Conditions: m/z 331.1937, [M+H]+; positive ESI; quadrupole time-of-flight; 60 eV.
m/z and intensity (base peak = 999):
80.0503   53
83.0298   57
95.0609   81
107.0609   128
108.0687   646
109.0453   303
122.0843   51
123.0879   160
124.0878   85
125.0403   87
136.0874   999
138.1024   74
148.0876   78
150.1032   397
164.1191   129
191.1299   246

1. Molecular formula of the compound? C18H23FN4O
2. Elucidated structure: COc1ccc(F)cc1CN1CCN(c2cc(C)nc(C)n2)CC1
3. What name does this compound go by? 4-{4-[(5-fluoro-2-methoxyphenyl)methyl]piperazin-1-yl}-2,6-dimethylpyrimidine
